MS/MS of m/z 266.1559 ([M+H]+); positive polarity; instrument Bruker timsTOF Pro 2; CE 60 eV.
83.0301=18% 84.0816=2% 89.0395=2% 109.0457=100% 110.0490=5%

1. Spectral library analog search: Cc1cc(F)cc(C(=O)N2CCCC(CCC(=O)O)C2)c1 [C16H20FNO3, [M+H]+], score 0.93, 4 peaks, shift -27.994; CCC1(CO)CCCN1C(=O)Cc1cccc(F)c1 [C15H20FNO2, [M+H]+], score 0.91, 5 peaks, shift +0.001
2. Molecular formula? C15H20FNO2
3. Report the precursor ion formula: C15H21FNO2+
4. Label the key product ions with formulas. 109.0457 C7H6F+
5. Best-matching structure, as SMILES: CC(CN1CCCCC1C(=O)O)c1ccc(F)cc1
